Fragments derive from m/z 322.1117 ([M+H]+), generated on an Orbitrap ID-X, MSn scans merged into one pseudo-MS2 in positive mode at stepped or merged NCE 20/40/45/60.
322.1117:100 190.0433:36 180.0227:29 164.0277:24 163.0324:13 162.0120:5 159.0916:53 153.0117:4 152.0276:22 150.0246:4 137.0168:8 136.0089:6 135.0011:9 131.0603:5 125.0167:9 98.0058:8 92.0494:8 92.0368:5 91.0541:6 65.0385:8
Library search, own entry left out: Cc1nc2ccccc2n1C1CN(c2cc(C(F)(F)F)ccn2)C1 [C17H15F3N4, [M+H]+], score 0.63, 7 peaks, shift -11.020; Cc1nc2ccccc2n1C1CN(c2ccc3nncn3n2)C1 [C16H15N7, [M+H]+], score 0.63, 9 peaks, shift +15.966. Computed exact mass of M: 321.1048. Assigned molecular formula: C17H15N5S. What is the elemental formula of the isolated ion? C17H16N5S+. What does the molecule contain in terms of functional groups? benzene ring, pyridine, imidazole, thiazole. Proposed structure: Cc1nc2ccccc2n1C1CN(c2nc3cnccc3s2)C1.
